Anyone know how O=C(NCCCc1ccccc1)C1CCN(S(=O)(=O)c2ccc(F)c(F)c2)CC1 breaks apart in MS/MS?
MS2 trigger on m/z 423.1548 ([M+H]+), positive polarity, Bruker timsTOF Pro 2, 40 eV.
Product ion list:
{288.0493,5;262.0531,7 (C13H12NO3S+);260.0556,90 (C11H12F2NO2S+);206.0088,76 (C7H6F2NO2S+);178.9788,5;176.9825,100 (C6H3F2O2S+);136.1130,39;119.0859,8 (C9H11+);113.0206,16 (C6H3F2+);91.0548,31 (C7H7+);83.0729,8 (C5H9N+);82.0654,19 (C5H8N+)}
